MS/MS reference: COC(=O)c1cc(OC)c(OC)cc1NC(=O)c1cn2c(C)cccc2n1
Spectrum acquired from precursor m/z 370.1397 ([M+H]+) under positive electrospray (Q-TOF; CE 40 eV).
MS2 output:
mz=159.056 int=100
mz=338.115 int=54
mz=322.084 int=32
mz=294.089 int=25
mz=267.101 int=18
mz=131.061 int=13
mz=293.080 int=5
mz=206.045 int=4
mz=266.093 int=3
mz=278.093 int=3
mz=177.067 int=2
mz=265.085 int=2
